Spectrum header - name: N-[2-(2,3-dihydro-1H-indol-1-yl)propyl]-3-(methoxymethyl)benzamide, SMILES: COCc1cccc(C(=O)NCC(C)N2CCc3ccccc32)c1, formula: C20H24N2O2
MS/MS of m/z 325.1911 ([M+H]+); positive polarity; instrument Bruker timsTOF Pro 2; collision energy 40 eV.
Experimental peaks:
strong (>30%): 149.061
medium (5-30%): 89.039 119.050 121.065 206.118
weak (<5%): 91.055 137.060
CCS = 184.7
